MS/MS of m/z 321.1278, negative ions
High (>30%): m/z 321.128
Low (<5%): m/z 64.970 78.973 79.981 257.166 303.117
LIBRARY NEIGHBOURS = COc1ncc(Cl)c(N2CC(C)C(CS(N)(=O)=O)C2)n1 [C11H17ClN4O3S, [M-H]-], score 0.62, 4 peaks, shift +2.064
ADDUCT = [M-H]-
CANDIDATE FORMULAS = C16H22N2O3S (-0.1 ppm), C14H24F2N2S2 (+0.6 ppm), C9H16F6N6 (+3.1 ppm), C11H22F4N2O2S (+3.9 ppm); 21 CHNOPSFCl formulas within 5 ppm
FORMULA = C16H22N2O3S
FRAGMENTS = 303.117 C16H19N2O2S-; 78.973 HNO2S-
SMILES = c1(CS(N)(=O)=O)cccc(C(=O)NC2CC23CCCCC3)c1
INSTRUMENT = Orbitrap ID-X
COLLISION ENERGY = NCE 20
